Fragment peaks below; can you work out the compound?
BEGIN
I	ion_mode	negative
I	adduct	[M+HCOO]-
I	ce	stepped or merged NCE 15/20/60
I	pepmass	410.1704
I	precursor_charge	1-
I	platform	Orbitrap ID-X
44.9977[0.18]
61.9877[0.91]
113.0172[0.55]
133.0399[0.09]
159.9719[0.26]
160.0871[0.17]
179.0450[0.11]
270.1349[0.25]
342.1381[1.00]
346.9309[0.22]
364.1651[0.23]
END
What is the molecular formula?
C21H23N3O3
Putative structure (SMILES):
O=C(NCCn1cc(-c2ccoc2)cn1)C1(c2ccccc2)CCOCC1
